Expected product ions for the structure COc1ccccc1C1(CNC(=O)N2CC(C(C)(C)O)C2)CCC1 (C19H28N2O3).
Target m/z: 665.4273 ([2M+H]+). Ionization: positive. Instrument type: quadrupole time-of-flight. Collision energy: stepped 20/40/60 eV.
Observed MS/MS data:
peak_mz	height	Annotation
98.0966	4	C6H12N+
116.1072	9	C6H14NO+
121.0653	11	C8H9O+
159.1130	4	C7H15N2O2+
175.1125	6	C12H15O+
333.2178	100	C19H29N2O3+
